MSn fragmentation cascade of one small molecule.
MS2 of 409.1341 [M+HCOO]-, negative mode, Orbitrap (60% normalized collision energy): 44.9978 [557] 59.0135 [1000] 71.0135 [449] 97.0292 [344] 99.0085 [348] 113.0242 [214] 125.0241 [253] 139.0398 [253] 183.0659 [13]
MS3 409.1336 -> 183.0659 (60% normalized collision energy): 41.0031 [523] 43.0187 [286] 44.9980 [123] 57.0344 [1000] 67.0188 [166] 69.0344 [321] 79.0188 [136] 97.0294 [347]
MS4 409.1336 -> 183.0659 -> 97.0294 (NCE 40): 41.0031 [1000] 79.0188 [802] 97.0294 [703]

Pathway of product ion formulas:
C16H25O12- -(C7H14O8)-> C9H11O4- -(C4H6O2)-> C5H5O2-
Q: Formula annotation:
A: C15H24O10
Q: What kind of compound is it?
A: Prenol lipids / Terpene glycosides
Q: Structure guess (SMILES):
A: CC1(O)CC(O)C2(O)C=COC(OC3OC(CO)C(O)C(O)C3O)C12
Q: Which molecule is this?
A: Harpagide
Q: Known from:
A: Scrophularia ningpoensis, Harpagophytum procumbens, Ajuga reptans, Ajuga decumbens, among others
